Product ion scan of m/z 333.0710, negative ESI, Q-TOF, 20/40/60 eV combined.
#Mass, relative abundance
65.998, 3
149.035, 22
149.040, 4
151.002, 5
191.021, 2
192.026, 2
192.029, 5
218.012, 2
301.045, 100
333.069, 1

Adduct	[M-H]-
Formula	C16H15FN2O3S
Smiles	c1(-c2csc(CC(=O)NC3(C(=O)OC)CC3)n2)ccc(F)cc1
